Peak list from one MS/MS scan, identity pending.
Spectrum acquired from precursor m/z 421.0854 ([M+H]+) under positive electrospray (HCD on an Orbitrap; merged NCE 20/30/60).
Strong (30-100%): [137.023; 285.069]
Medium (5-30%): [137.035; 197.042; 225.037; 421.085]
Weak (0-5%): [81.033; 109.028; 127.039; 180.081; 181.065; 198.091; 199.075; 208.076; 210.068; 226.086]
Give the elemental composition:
C22H16N2O5S
Exam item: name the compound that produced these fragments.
COH29
Any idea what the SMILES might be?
O=C(Nc1nc(-c2ccc(O)c(O)c2)c(-c2ccccc2)s1)c1ccc(O)c(O)c1
